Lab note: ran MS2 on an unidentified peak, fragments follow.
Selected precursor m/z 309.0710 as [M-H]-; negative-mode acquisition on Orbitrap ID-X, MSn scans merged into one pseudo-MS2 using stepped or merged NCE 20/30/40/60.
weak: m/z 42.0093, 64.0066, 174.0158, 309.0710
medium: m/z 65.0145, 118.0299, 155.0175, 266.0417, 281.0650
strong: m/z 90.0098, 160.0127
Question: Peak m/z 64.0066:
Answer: C3N2-
Question: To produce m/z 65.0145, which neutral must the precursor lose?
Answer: C9H7F3N4O
Question: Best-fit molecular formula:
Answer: C12H9F3N6O
Question: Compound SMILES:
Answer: c1(C(F)(F)F)[nH]ncc1-c1nnnn1-c1ccc(OC)cc1
